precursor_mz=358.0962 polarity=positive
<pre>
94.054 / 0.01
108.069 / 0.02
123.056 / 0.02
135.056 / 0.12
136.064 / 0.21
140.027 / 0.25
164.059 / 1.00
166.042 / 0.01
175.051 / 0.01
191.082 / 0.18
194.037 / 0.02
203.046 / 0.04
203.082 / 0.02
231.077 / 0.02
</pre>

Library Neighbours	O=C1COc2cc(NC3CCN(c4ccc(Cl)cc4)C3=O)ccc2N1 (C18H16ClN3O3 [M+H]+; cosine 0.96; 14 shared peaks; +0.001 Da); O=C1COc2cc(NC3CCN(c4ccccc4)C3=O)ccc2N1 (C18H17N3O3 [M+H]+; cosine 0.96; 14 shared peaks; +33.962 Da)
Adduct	[M+H]+
Formula	C18H16ClN3O3
Name	7-{[1-(3-chlorophenyl)-2-oxopyrrolidin-3-yl]amino}-3,4-dihydro-2H-1,4-benzoxazin-3-one
Smiles	O=C1COc2cc(NC3CCN(c4cccc(Cl)c4)C3=O)ccc2N1
Instrument	Bruker timsTOF Pro 2
Collision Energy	40 eV
Ccs	191.8
